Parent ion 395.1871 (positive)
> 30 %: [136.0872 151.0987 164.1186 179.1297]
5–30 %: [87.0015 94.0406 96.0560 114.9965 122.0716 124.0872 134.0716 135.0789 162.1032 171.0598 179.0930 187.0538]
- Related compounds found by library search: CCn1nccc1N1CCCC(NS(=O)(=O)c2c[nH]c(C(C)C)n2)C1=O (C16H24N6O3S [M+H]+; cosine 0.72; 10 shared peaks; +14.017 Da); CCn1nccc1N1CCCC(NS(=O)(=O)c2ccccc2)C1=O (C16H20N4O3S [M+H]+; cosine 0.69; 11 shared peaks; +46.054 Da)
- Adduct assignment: [M+H]+
- What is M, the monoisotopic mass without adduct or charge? 394.1787
- What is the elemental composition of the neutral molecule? C17H26N6O3S
- Looking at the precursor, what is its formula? C17H27N6O3S+
- Tentative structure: CCn1nccc1N1CCCC(NS(=O)(=O)c2cn(CC(C)C)cn2)C1=O
- Instrument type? Bruker timsTOF Pro 2
- Energy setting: 60 eV
- Collision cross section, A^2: 195.6
